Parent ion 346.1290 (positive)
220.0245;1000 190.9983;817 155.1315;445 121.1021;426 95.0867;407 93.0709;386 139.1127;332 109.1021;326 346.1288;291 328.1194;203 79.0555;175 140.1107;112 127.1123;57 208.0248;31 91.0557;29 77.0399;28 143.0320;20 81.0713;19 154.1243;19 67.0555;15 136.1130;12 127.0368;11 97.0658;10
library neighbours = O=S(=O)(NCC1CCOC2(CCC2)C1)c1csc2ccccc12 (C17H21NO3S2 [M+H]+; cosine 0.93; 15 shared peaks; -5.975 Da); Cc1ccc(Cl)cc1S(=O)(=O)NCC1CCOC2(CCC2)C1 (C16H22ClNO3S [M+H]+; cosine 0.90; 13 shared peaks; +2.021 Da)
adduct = [M+H]+
candidate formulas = C16H21F2NO3S (+2.0 ppm), C13H19F4NO5 (+5.2 ppm), C18H20ClN3O2 (-7.8 ppm), C15H23NO6S (-8.4 ppm), C14H15N7O4 (+9.2 ppm); 67 CHNOPSFCl formulas within 10 ppm
formula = C16H21F2NO3S
fragments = 220.0245 C8H8F2NO2S+, 190.9983 C7H5F2O2S+, 155.1315 C9H17NO+
smiles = Cc1cc(S(=O)(=O)NCC2CCOC3(CCC3)C2)c(F)cc1F
instrument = Bruker timsTOF Pro 2
collision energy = 20 eV
ccs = 170.2
